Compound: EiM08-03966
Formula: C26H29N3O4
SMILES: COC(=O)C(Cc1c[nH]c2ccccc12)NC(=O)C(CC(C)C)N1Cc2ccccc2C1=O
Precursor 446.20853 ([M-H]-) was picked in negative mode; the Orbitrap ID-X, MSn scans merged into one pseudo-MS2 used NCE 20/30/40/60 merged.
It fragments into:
strong | 41.99823 [CNO-]	132.04481 [C8H6NO-]	285.12296 [C16H17N2O3-]	317.14847 [C17H21N2O4-]
medium | 96.08147 [C6H10N-]	102.03453 [C7H4N-]	109.01649 [C5H3NO2-]	144.04485 [C9H6NO-]	152.07085 [C8H10NO2-]	187.05043 [C10H7N2O2-]
